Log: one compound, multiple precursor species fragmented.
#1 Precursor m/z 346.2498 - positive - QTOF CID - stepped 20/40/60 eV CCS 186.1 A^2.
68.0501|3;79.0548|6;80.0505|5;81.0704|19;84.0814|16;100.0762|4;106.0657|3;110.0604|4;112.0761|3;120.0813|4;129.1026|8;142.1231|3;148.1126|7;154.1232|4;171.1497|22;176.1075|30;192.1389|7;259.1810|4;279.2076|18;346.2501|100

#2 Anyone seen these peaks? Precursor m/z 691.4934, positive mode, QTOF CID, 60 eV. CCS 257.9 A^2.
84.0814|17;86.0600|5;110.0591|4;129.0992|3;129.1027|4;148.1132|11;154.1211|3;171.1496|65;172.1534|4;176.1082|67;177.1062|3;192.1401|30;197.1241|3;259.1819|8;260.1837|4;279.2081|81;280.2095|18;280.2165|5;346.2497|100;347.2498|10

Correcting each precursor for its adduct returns 345.2425 from 346.2498 as [M+H]+, 345.2431 from 691.4934 as [2M+H]+.
{"formula": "C20H31N3O2", "fragments": "from the [2M+H]+ precursor, 346.2497 C20H32N3O2+; 279.2081 C16H27N2O2+; 192.1401 C12H18NO+; 176.1082 C11H14NO+; 171.1496 C9H19N2O+", "name": "4-{4-methyl-1-[4-(1H-pyrrol-1-yl)cyclohexanecarbonyl]pyrrolidin-3-yl}morpholine", "smiles": "CC1CN(C(=O)C2CCC(n3cccc3)CC2)CC1N1CCOCC1"}
